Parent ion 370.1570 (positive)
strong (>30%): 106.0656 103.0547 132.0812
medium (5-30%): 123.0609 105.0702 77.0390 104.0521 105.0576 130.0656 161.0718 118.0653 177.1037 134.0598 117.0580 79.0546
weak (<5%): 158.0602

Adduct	[M+H]+
Formula	C20H20FN3O3
Fragments	132.0812 C9H10N+, 123.0609 C8H8F+, 106.0656 C7H8N+, 105.0702 C8H9+, 103.0547 C8H7+
Diagnostic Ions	77.0390 = phenyl
Groups	amide, imide, aniline nitrogen, benzene ring, aryl fluoride
Smiles	N(c1ccc(CC(N)=O)cc1)C1CC(=O)N(CCc2ccccc2F)C1=O
Name	2-[4-({1-[2-(2-fluorophenyl)ethyl]-2,5-dioxopyrrolidin-3-yl}amino)phenyl]acetamide
Instrument	Bruker timsTOF Pro 2
Collision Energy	60 eV
Ccs	185.8
